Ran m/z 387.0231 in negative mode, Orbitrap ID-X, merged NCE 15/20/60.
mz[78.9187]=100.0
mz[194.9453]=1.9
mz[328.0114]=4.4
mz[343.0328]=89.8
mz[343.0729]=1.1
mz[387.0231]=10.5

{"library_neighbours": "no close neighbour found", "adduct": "[M-H]-", "formula": "C19H17BrO4", "precursor_ion": "C19H16BrO4-", "fragments": "343.0328 C18H16BrO2-, 328.0114 C17H13BrO2-, 78.9187 Br-", "smiles": "COc1cccc(C(C)(C)c2oc3cc(Br)ccc3c2C(=O)O)c1"}
